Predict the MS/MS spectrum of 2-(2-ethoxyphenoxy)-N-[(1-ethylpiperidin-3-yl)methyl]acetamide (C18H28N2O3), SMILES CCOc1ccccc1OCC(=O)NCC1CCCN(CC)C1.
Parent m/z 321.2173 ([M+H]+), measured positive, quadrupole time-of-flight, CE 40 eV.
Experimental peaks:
Product m/z  INTENSITY  assignment
72.081  0.15  C4H10N+
84.081  0.20  C5H10N+
95.050  0.06  C6H7O+
96.081  0.29  C6H10N+
98.097  0.10  C6H12N+
110.097  0.56  C7H12N+
112.112  1.00  C7H14N+
123.044  0.10  C7H7O2+
124.112  0.18  C8H14N+
125.120  0.17  C8H15N+
126.128  0.28  C8H16N+
141.139  0.11  C8H17N2+
151.076  0.08  C9H11O2+
155.118  0.24  C8H15N2O+
169.134  0.83  C9H17N2O+
CCS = 176.4
